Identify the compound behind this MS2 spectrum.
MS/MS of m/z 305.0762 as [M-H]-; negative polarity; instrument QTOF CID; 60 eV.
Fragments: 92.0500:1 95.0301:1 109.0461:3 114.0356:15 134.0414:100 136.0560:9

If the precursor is [M-H]-, then M = 305.0762 + 1.0073 = 306.0835 Da.
Even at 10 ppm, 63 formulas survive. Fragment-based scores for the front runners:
C15H15FN2O2S -1.1 ppm, 100%
C13H9F3N6 -2.0 ppm, 100%
C12H13F3N2O4 +2.4 ppm, 100%
No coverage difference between C15H15FN2O2S and C13H9F3N6 was observed; formula = C15H15FN2O2S (-1.1 ppm, RDBE 9).
Product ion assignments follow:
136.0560 C8H7FN-, loss of C7H7NO2S
134.0414 C8H5FN-, loss of C7H9NO2S
109.0461 C7H6F-, loss of C8H8N2O2S
Matched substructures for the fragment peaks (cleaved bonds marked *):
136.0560 *N1CCc2c(F)cccc21
134.0414 *N1CCc2c(F)cccc21
109.0461 *Cc1c(*)cccc1F
Identified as NS(=O)(=O)c1ccccc1CN1CCc2c(F)cccc21 (molecular formula C15H15FN2O2S).
